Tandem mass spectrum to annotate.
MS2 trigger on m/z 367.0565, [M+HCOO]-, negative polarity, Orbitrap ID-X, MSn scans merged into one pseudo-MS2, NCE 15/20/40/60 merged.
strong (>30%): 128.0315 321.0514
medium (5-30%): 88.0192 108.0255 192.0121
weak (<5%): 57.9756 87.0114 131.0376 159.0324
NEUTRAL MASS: 322.0588
PRECURSOR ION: C16H13F2N2O4S-
FRAGMENTS: 321.0514 C15H11F2N2O2S-; 192.0121 C9H6NO2S-; 128.0315 C6H4F2N-; 108.0255 C6H3FN-; 88.0192 C6H2N-; 87.0114 C6HN-; 57.9756 CNS-
NEUTRAL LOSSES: CH2O2 (formic acid from the adduct) to 321.0514
FORMULA: C15H12F2N2O2S
RDBE: 10
GROUPS: aniline nitrogen, benzene ring, aryl fluoride
SMILES: Fc1cc(F)cc(NC(=S)NCc2ccc3c(c2)OCO3)c1
